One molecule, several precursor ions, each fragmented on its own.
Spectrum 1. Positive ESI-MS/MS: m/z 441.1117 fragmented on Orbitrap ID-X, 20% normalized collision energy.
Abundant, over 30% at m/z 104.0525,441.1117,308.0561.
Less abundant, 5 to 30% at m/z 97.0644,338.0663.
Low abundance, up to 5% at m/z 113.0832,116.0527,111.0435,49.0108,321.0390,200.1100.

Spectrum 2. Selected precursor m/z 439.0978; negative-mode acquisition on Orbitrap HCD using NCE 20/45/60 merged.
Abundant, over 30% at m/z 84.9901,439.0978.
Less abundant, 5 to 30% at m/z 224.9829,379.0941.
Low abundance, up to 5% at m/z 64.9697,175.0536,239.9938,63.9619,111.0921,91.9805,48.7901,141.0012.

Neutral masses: 440.1044 from 441.1117 as [M+H]+, 440.1051 from 439.0978 as [M-H]-.
{"formula": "C17H23F3N2O4S2", "fragments": "from the [M-H]- precursor, 379.0941 C15H18F3N2O4S-, 84.9901 CF3O-, 64.9697 HO2S-", "smiles": "O=S(=O)(NCC1(N2CCSCC2)CCOCC1)c1ccccc1OC(F)(F)F"}
